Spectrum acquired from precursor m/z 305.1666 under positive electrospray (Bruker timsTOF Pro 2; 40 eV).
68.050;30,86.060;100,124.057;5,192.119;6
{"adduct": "[M+H]+", "candidate_formulas": "C12H24F4N2S (-1.0 ppm), C14H22F2N2O3 (-1.7 ppm), C17H21FN2O2 (+2.0 ppm), C16H26ClFO2 (-4.0 ppm), C9H20N8O4 (-4.7 ppm); 23 CHNOPSFCl formulas within 10 ppm", "formula": "C17H21FN2O2", "fragments": "192.119 C12H15FN+; 86.060 C4H8NO+; 68.050 C4H6N+", "groups": "amide; alcohol; secondary amine; benzene ring; pyrrolidine; aryl fluoride", "smiles": "O=C(C1CC(O)CN1)N1CC2(CCCC2)c2c(F)cccc21"}
